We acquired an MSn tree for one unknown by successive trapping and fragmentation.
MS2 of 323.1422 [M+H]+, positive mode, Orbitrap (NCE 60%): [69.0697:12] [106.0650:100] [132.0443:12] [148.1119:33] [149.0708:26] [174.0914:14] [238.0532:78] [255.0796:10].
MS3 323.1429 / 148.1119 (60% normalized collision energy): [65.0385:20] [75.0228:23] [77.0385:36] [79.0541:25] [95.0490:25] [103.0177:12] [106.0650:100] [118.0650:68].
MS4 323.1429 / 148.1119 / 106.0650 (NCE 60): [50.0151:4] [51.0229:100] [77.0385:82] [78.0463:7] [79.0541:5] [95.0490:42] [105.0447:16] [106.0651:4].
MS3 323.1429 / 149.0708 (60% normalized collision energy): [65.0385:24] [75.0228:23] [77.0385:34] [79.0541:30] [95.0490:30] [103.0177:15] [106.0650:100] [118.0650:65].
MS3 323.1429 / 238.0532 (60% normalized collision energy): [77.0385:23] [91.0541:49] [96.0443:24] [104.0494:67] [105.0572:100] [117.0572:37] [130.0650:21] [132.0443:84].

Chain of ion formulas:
C16H23N2O3S+, minus C6H9NO3S gives C10H14N+, minus C3H6 gives C7H8N+
C16H23N2O3S+, minus C8H14O2S gives C8H9N2O+
C16H23N2O3S+, minus C5H11N gives C11H12NO3S+
Formula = C16H22N2O3S
Smiles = O=C(NC1CCCC1)c1ccc(N2CCCCS2(=O)=O)cc1
Name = N-cyclopentyl-4-(1,1-dioxido-1,2-thiazinan-2-yl)benzamide
